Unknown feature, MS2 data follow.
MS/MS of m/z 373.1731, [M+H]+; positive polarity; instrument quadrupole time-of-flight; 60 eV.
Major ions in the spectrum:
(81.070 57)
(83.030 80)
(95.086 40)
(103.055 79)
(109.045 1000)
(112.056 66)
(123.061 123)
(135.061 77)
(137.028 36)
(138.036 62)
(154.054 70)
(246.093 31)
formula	C21H22F2N2O2
smiles	NC(=O)c1cc(NC(=O)C2(Cc3cccc(F)c3)CCCCC2)ccc1F
